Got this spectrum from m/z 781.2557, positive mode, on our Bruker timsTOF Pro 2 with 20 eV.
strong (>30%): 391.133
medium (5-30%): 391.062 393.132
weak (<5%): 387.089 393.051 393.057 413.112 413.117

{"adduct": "[2M+H]+", "neutral_mass": "390.1249", "formula": "C19H22N2O5S"}
